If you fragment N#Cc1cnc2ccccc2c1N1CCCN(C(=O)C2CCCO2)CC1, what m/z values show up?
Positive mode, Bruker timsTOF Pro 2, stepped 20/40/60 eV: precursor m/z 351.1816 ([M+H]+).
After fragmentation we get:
HIGH at m/z 351.183 [C20H23N4O2+].
MID at m/z 71.050 [C4H7O+] 169.076 [C11H9N2+] 182.072 [C11H8N3+] 182.118 [C10H16NO2+] 196.087 [C12H10N3+] 210.103 [C13H12N3+] 253.145 [C15H17N4+].
LOW at m/z 84.082 [C5H10N+] 112.076 [C6H10NO+] 155.061 [C10H7N2+] 170.074 [C10H8N3+] 181.067 208.088 [C13H10N3+] 225.115 [C13H13N4+].
CCS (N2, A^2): 178.7
